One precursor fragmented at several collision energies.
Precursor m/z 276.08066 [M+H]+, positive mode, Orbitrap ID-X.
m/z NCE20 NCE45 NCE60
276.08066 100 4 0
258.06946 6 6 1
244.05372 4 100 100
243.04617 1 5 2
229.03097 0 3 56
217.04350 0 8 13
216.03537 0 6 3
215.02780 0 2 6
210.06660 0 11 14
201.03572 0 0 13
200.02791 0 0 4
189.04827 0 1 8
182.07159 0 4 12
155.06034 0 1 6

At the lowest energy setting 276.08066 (C13H14N3O2S+) is the base peak; at the highest, 244.05372 (C12H10N3OS+) is.
- Determine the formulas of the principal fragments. 244.05372 C12H10N3OS+; 217.04350 C11H9N2OS+; 210.06660 C12H8N3O+; 182.07159 C11H8N3+
- Which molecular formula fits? C13H13N3O2S
- Based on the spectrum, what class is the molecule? Organoheterocyclic compounds > Pyridines and derivatives > Bipyridines and oligopyridines
- Assigned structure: COc1cc(-c2ccccn2)nc(C=NO)c1SC
- Putative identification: Collismycin A
